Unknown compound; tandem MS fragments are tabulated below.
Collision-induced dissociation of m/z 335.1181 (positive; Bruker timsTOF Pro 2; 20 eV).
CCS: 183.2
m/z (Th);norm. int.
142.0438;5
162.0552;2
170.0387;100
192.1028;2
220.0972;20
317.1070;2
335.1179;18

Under [M+H]+, neutral M equals 335.1181 - 1.0073 = 334.1108 Da.
Of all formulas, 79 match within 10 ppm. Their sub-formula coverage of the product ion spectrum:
C10H13F3N8O2 -1.6 ppm, 100%
C15H18N4O3S +2.6 ppm, 100%
C20H15FN2O2 -2.8 ppm, 100%
Both C15H18N4O3S and C10H13F3N8O2 account for the product ions equally. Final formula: C15H18N4O3S (+2.6 ppm, RDBE 9).
Going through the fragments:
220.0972 C12H14NO3+, loss of C3H5N3S
170.0387 C6H8N3OS+, loss of C9H11NO2
142.0438 C5H8N3S+, loss of C10H11NO3
Record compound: N-(3,4-dihydro-2H-1,5-benzodioxepin-7-yl)-2-[(4-methyl-4H-1,2,4-triazol-3-yl)sulfanyl]propanamide [C15H18N4O3S] CC(Sc1nncn1C)C(=O)Nc1ccc2c(c1)OCCCO2
Some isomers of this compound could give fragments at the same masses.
